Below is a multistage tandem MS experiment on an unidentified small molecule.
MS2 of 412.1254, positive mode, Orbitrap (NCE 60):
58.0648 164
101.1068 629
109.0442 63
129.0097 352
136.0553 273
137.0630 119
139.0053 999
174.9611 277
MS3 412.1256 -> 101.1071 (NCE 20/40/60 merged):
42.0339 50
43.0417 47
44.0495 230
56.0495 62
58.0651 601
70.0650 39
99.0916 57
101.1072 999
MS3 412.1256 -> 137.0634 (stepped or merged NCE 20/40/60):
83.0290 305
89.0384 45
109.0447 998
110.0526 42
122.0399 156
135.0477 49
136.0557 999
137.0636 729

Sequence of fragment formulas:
C19H24ClFN3O2S+ -(C14H11ClFNO2S)-> C5H13N2+
Q: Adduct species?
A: [M+H]+
Q: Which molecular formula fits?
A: C19H23ClFN3O2S
Q: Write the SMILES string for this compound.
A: CN1CCN(C(CNS(=O)(=O)c2ccc(Cl)cc2)c2ccc(F)cc2)CC1
